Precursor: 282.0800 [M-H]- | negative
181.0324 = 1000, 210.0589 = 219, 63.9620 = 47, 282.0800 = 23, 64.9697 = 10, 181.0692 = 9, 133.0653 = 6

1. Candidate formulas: C11H19F2NOS2 (-1.2 ppm), C10H15F2NO6 (+1.9 ppm), C13H17NO4S (-2.0 ppm), C11H11F2N5O2 (-2.8 ppm), C12H15FN3O2P (-4.6 ppm); 11 CHNOPSFCl formulas within 5 ppm
2. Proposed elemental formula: C13H17NO4S
3. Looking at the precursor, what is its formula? C13H16NO4S-
4. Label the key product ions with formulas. 210.0589 C10H12NO2S-; 181.0324 C9H9O2S-; 63.9620 O2S-
5. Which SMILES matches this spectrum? CC(C(=O)O)N(C)S(=O)(=O)c1ccc2c(c1)CCC2
6. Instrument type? Orbitrap ID-X
7. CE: NCE 30%
